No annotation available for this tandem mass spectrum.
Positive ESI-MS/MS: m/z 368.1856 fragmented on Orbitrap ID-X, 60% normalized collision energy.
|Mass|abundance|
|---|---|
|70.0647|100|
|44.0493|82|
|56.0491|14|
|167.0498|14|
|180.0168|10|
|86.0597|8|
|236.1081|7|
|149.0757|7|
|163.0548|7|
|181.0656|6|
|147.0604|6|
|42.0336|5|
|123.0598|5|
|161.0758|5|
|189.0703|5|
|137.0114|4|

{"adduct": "[M+H]+", "neutral_mass": "367.1795", "precursor_ion": "C19H27FNO5+", "fragments": "167.0498 C9H8FO2+; 86.0597 C4H8NO+; 70.0647 C4H8N+; 56.0491 C3H6N+; 44.0493 C2H6N+", "formula": "C19H26FNO5", "rdbe": "7", "groups": "ester; alcohol; methoxy; carbamate; benzene ring; piperidine; aryl fluoride", "smiles": "COC(=O)c1cc(C2CCN(C(=O)OC(C)(C)C)CC2CO)ccc1F"}
